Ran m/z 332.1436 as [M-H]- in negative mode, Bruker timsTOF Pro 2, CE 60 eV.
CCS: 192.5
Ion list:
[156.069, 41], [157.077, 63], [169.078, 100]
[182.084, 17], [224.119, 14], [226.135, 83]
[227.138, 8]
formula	C17H23N3O2S
smiles	CCCS(=O)(=O)N1CCCC(c2nc(-c3ccccc3)c[nH]2)C1
name	3-(4-phenyl-1H-imidazol-2-yl)-1-(propane-1-sulfonyl)piperidine
